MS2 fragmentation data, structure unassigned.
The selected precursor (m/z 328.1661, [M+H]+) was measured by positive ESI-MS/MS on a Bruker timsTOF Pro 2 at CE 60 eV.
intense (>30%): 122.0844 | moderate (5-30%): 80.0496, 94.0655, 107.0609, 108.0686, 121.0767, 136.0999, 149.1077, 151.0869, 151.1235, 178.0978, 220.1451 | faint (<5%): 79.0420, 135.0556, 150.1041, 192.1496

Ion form [M+H]+; neutral M computed as 328.1661 - 1.0073 = 327.1588.
Mass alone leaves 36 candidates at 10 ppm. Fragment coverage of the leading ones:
C18H21N3O3 +1.6 ppm, 100%
C15H22FN3O4 -1.9 ppm, 100%
C13H22ClN7O +4.2 ppm, 100%
C12H22N7O2P +4.8 ppm, 100%
C14H17N9O +9.8 ppm, 100%
Equally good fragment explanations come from C18H21N3O3 and C14H17N9O. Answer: C18H21N3O3, with +1.6 ppm error and RDBE 10.
Fragment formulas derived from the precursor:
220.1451 C12H18N3O+, loss of C6H4O2
178.0978 C9H12N3O+, loss of C9H10O2
122.0844 C7H10N2+, loss of C11H12NO3
121.0767 C7H9N2+, loss of C11H13NO3
108.0686 C6H8N2+, loss of C12H14NO3
107.0609 C6H7N2+, loss of C12H15NO3
80.0496 C5H6N+, loss of C13H16N2O3
It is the C18H21N3O3 compound drawn as CN(CC1COc2ccccc2O1)C(=O)c1ccnc(N(C)C)c1.
Record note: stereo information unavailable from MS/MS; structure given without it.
